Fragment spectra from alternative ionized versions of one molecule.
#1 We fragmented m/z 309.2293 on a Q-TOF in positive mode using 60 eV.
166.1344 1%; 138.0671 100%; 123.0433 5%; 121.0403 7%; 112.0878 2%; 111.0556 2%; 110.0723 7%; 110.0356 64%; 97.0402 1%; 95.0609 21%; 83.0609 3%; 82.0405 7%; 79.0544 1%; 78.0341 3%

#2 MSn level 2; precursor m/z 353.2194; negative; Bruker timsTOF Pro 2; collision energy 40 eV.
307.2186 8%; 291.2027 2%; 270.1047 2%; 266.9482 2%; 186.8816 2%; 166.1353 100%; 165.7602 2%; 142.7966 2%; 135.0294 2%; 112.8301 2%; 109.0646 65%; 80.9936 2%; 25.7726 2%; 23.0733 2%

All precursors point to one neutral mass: 308.2220 from 309.2293 as [M+H]+, 308.2212 from 353.2194 as [M+HCOO]-.
What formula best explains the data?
C16H28N4O2
Fragmentation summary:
from the [M+H]+ precursor, 138.0671 C6H8N3O+; 123.0433 C7H7O2+; 121.0403 C6H5N2O+; 110.0723 C5H8N3+; 95.0609 C5H7N2+
In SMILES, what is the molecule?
CCc1c(NC(=O)NC2(C)CCOCC2)cnn1CC(C)C
